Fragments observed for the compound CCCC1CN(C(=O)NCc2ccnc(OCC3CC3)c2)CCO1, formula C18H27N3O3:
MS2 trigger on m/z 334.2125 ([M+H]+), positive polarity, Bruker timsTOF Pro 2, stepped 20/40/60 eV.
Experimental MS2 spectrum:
tall [30-100%]: 130.124; 280.167
medium [5-30%]: 133.041; 151.051; 334.213
short [0-5%]: 112.113; 205.098
CCS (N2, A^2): 189.8
